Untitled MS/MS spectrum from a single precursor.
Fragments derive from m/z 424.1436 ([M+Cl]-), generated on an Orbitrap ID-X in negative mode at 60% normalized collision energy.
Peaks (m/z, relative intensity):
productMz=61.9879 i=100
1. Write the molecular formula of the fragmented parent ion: C23H23ClN3O3-
2. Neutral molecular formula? C23H23N3O3
3. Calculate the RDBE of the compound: 14
4. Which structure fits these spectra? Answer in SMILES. C1OCC(CC2CN(C(=O)Cn3ccc4ccccc43)c3ccccc32)NC1=O
